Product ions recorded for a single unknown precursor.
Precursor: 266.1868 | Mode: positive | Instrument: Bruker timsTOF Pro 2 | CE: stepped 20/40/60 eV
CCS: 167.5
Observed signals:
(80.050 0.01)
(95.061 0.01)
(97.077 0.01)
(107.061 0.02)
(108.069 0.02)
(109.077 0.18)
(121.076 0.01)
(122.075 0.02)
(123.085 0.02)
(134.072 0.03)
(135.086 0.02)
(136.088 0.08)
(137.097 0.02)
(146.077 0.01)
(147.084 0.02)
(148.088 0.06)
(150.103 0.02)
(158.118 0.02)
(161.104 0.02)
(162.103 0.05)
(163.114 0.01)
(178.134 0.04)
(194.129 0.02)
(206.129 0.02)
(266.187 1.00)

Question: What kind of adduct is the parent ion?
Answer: [M+H]+
Question: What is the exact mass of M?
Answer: 265.1790
Question: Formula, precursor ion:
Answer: C14H24N3O2+
Question: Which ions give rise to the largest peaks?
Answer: 148.088 C8H10N3+; 136.088 C7H10N3+; 109.077 C6H9N2+
Question: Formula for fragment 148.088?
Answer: C8H10N3+
Question: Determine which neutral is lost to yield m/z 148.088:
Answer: C6H14O2
Question: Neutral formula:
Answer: C14H23N3O2
Question: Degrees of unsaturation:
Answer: 5
Question: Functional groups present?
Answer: methoxy, morpholine
Question: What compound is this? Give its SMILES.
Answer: Cc1cnc(C)c(N2CC(COC)OC(C)(C)C2)n1
